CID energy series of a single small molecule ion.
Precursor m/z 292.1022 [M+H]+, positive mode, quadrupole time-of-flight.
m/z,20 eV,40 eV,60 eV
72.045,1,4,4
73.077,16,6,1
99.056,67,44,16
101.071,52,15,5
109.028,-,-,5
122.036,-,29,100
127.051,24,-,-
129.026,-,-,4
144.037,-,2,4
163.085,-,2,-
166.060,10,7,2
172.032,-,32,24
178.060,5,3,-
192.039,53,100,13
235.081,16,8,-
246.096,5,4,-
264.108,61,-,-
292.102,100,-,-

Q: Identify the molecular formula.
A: C10H12F3N5O2
Q: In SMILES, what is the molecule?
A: O=C1CN(C(=O)Nc2ccn(CC(F)(F)F)n2)CCN1
